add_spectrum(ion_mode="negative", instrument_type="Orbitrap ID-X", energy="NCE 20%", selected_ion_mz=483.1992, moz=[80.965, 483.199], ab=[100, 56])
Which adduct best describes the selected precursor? [M+Cl]-
Which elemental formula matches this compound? C21H36O10
